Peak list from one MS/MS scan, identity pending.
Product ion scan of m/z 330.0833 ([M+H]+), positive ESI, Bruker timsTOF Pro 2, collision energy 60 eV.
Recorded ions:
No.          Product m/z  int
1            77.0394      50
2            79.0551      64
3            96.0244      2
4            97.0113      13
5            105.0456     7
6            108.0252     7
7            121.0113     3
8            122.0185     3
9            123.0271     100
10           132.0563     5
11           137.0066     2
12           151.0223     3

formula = C15H12FN5OS
smiles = O=C(Nc1cc(-n2cnnn2)ccc1F)c1sccc1C1CC1
